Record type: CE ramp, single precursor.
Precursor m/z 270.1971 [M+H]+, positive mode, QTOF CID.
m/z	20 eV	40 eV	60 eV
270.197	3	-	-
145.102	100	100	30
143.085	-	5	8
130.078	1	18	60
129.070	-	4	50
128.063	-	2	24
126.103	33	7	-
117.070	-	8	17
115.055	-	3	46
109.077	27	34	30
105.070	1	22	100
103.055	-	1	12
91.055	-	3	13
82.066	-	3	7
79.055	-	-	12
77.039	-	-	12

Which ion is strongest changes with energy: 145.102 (C11H13+) at the low end, 105.070 (C8H9+) at the high end.
{"fragments": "145.102 C11H13+, 130.078 C10H10+, 129.070 C10H9+, 128.063 C10H8+, 126.103 C6H12N3+, 117.070 C9H9+, 115.055 C9H7+, 109.077 C6H9N2+", "formula": "C17H23N3", "smiles": "Cc1ccc2c(c1)C(NCc1c(C)n[nH]c1C)CCC2"}
